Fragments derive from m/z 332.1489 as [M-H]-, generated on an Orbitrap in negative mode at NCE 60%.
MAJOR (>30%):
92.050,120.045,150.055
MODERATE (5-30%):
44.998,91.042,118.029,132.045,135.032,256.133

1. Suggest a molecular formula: C18H23NO5
2. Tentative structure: COC(=O)c1ccccc1NC(=O)C1CCC(C)(C(=O)O)C1(C)C
